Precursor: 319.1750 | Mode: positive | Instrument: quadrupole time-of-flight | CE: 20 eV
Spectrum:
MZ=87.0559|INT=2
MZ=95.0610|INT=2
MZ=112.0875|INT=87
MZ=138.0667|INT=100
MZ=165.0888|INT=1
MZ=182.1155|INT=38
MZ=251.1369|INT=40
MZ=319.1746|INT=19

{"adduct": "[M+H]+", "neutral_mass": "318.1667", "formula": "C14H21F3N4O", "groups": "urea, pyrazole, trifluoromethyl", "smiles": "O=C(NCCn1cccn1)NC1CCCCC1CC(F)(F)F", "name": "3-[2-(1H-pyrazol-1-yl)ethyl]-1-[(1S,2S)-2-(2,2,2-trifluoroethyl)cyclohexyl]urea"}
